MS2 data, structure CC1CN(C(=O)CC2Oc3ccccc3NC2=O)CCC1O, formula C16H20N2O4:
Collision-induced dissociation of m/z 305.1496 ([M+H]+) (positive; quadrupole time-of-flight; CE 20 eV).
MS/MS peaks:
30-100%:
305.1505 [C16H21N2O4+],190.0507 [C10H8NO3+],116.1073 [C6H14NO+]
5-30%:
148.0397 [C8H6NO2+],120.0447 [C7H6NO+],98.0967 [C6H12N+]
Ion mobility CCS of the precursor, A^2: 171.0
